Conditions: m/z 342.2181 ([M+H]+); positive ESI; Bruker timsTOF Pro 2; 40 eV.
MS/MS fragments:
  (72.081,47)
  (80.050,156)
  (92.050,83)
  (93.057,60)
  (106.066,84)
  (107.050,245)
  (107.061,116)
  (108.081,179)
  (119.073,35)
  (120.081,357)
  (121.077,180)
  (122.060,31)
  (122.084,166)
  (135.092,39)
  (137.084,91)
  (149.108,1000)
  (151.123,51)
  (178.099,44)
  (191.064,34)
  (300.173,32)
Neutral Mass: 341.2103
Precursor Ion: C20H28N3O2+
Fragments: 149.108 C9H13N2+, 121.077 C7H9N2+, 120.081 C8H10N+, 108.081 C7H10N+, 107.050 C7H7O+
Formula: C20H27N3O2
Rdbe: 9
Groups: urea, benzene ring, pyridine
Name: 1-methyl-3-{[3-(propan-2-yloxy)phenyl]methyl}-1-[1-(pyridin-4-yl)propyl]urea
Smiles: CCC(c1ccncc1)N(C)C(=O)NCc1cccc(OC(C)C)c1
